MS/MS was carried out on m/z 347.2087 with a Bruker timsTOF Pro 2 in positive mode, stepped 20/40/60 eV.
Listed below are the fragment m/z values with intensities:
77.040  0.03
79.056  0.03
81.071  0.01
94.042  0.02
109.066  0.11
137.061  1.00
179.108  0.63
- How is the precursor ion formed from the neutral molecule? [M+H]+
- Neutral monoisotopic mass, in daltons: 346.2005
- Composition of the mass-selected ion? C18H27N4O3+
- Top-ranked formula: C18H26N4O3
- From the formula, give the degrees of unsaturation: 8
- Name: 1-{[4-methoxy-2-(propan-2-yloxy)phenyl]methyl}-3-[(1H-1,2,3-triazol-1-yl)methyl]pyrrolidin-3-ol
- Can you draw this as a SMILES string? COc1ccc(CN2CCC(O)(Cn3ccnn3)C2)c(OC(C)C)c1
